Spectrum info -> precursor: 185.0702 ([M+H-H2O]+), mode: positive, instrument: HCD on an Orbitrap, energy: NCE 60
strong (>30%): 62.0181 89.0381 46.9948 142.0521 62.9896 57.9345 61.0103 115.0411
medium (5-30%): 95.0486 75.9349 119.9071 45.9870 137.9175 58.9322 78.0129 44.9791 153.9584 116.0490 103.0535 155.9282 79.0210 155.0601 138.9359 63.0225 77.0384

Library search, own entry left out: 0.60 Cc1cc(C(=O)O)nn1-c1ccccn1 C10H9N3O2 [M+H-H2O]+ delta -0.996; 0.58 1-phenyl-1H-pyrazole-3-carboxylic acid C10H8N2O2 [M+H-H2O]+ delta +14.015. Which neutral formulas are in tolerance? C6H11ClN6 (+0.6 ppm), C8H14ClF3 (-0.6 ppm), C6H10F4N2O (+2.8 ppm), C11H10N2O2 (-3.7 ppm). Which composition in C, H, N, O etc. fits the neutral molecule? C11H10N2O2. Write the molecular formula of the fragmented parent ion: C11H9N2O+. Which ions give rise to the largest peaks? 155.0601 C10H7N2+, 142.0521 C9H6N2+, 77.0384 C6H5+. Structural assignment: Cc1cc(C(=O)O)nn1-c1ccccc1.
